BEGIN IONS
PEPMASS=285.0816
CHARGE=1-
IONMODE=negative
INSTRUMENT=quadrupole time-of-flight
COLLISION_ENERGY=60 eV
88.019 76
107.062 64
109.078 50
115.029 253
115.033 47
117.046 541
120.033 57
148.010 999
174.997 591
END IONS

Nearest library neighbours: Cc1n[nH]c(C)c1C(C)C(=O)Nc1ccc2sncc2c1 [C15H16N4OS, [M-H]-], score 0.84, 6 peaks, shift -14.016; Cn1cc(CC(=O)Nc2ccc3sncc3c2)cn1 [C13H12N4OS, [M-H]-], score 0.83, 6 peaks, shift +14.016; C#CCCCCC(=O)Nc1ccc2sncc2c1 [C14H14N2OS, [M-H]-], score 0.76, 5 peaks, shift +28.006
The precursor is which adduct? [M-H]-
Give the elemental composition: C14H14N4OS
From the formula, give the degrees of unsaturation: 10
What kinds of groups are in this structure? amide, benzene ring, pyrazole
Can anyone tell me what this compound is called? N-(1,2-benzothiazol-5-yl)-2-(3,5-dimethyl-1H-pyrazol-4-yl)acetamide
Q: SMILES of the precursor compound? Cc1n[nH]c(C)c1CC(=O)Nc1ccc2sncc2c1
